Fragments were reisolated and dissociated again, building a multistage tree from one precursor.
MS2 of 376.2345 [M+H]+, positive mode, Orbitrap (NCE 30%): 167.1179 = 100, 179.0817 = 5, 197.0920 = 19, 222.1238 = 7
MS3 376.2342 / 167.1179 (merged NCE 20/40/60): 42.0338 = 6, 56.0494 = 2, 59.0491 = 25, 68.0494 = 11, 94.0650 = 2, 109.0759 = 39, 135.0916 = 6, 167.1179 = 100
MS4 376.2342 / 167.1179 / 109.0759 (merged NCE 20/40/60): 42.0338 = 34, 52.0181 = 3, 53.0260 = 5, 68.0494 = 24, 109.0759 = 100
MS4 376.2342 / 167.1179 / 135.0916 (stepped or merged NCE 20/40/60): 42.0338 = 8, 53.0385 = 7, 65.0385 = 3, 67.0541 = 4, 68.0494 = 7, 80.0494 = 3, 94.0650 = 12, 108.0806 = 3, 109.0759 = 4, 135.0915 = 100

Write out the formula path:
C19H30N5O3+, minus C10H15N3O2 gives C9H15N2O+, minus C3H6O gives C6H9N2+
C19H30N5O3+, minus C10H15N3O2 gives C9H15N2O+, minus CH4O gives C8H11N2+
1. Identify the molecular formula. C19H29N5O3
2. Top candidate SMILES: C(Cn1nc(C)c(CN(C)C(=O)c2n[nH]c3c2CC(C)OC3C)c1C)OC
